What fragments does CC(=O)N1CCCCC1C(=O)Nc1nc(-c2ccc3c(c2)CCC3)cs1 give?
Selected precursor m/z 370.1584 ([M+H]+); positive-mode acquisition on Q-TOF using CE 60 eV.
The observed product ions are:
84.0813 100 C5H10N+
126.0918 11 C7H12NO+
147.0268 3
154.0866 9 C8H12NO2+
217.0800 4 C12H13N2S+
CCS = 195.3
